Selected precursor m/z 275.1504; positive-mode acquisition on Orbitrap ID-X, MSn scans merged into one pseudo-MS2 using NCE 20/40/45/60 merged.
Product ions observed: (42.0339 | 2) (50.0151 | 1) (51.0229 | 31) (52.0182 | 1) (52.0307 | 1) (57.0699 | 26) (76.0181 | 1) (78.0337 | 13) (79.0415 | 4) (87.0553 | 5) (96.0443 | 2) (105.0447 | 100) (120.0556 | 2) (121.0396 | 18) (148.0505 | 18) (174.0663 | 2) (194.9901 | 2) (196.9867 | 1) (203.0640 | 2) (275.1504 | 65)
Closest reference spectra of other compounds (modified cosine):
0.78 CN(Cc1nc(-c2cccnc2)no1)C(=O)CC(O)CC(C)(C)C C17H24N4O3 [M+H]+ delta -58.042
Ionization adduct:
[M+H]+
Neutral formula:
C14H18N4O2
Which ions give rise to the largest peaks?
148.0505 C7H6N3O+; 79.0415 C5H5N+; 78.0337 C5H4N+; 57.0699 C4H9+; 51.0229 C4H3+
Structure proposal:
CC(NC(=O)C(C)(C)C)c1nc(-c2ccncc2)no1
